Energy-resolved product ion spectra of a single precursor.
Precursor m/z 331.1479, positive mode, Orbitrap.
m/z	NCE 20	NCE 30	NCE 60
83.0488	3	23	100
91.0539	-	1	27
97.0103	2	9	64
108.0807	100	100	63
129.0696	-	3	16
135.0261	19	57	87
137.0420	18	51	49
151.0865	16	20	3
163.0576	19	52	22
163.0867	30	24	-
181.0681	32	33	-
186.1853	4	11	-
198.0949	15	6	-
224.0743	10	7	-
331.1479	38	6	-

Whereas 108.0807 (C7H10N+) is the most intense fragment under gentle conditions, 83.0488 (C5H7O+) prevails under harsh ones.
{"adduct": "[M+H]+", "formula": "C18H22N2O2S", "smiles": "s1cccc1C1(CNC(=O)Nc2ccccc2C)CCOCC1"}
